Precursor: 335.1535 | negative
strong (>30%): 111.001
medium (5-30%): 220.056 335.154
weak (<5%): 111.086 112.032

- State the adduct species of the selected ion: [M-H]-
- What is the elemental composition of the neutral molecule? C18H25ClN2O2
- Major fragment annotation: 111.001 C6H4Cl-
- Deduced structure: O=C(NCC1(N2CCCCC2)CCOCC1)c1ccc(Cl)cc1
- Which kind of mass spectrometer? Bruker timsTOF Pro 2
- Collision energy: 40 eV
- CCS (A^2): 184.1
